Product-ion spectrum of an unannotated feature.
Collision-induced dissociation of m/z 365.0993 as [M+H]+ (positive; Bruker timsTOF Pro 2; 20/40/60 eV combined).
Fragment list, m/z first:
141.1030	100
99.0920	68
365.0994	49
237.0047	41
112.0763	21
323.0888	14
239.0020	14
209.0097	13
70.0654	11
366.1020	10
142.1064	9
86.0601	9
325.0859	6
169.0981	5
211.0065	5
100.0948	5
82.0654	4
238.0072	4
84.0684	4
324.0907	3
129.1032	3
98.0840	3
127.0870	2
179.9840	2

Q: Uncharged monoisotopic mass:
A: 364.0914
Q: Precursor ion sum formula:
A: C14H17ClF3N4O2+
Q: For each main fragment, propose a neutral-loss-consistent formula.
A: 237.0047 C8H5ClF3N2O+; 141.1030 C7H13N2O+; 99.0920 C5H11N2+
Q: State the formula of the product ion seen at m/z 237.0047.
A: C8H5ClF3N2O+
Q: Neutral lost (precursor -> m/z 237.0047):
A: C6H12N2O
Q: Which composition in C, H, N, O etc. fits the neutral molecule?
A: C14H16ClF3N4O2
Q: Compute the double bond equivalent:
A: 7
Q: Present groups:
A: amide, tertiary amine, pyridine, piperazine, trifluoromethyl, aryl chloride
Q: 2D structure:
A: CC(=O)N1CCN(CC(=O)Nc2ncc(C(F)(F)F)cc2Cl)CC1
Q: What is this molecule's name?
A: 2-(4-acetylpiperazin-1-yl)-N-[3-chloro-5-(trifluoromethyl)pyridin-2-yl]acetamide
